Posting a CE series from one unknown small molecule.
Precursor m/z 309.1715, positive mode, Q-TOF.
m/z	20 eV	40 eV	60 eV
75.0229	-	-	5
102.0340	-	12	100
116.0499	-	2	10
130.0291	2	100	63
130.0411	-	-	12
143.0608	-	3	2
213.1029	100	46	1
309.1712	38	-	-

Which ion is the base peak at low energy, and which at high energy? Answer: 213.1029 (C13H13N2O+) and 102.0340 (C7H4N+), respectively.
1. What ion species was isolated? [M+H]+
2. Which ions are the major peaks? 213.1029 C13H13N2O+, 130.0291 C8H4NO+, 102.0340 C7H4N+
3. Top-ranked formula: C18H20N4O
4. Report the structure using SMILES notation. Cc1cc(C)n(CC2CCCN2C(=O)c2cccc(C#N)c2)n1
